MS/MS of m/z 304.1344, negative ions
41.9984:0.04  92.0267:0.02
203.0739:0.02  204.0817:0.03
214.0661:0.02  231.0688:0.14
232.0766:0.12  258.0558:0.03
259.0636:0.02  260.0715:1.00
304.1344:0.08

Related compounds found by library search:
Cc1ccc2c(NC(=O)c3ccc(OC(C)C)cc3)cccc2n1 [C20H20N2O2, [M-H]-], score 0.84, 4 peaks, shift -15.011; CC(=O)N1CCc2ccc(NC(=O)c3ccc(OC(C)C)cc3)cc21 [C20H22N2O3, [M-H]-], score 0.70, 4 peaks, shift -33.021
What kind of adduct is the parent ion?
[M-H]-
Formulas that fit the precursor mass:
C20H19NO2 (+0.3 ppm), C12H20F5NO2 (+0.8 ppm), C15H19F4NO (+4.6 ppm); 15 CHNOPSFCl formulas within 5 ppm
Which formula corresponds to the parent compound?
C20H19NO2
Canonical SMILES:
CC(C)Oc1ccc(C(=O)Nc2ccc3ccccc3c2)cc1
MS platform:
Orbitrap ID-X, MSn scans merged into one pseudo-MS2
Collision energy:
stepped or merged NCE 20/40/45/60
